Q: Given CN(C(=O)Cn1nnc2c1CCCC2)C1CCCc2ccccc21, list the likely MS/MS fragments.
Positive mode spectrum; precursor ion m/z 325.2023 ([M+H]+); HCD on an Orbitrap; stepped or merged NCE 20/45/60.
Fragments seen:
43.018:5[C2H3O+] 44.049:8[C2H6N+] 72.044:25[C3H6NO+] 91.054:10[C7H7+] 124.087:22[C6H10N3+] 128.062:8[C10H8+] 131.085:81[C10H11+] 136.087:12[C7H10N3+] 143.085:18[C11H11+] 174.128:12[C12H16N+] 195.124:18[C9H15N4O+] 325.202:100[C19H25N4O+]
